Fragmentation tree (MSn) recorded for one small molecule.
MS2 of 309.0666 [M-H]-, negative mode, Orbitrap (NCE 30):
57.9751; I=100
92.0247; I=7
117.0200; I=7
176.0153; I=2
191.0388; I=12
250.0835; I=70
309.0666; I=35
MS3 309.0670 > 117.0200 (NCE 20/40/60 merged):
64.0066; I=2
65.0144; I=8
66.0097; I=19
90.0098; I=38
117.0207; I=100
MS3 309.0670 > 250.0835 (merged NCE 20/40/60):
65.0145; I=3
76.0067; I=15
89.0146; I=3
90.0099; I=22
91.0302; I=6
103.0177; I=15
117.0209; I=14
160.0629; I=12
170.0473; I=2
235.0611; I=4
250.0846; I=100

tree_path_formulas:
C13H9N8S- -(C8H8N4S)-> C5HN4-
C13H9N8S- -(CHNS)-> C12H8N7-
FORMULA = C13H10N8S
SMILES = n1nc(-c2ccncc2)n(C)c1Sc1ncc(C#N)c(N)n1
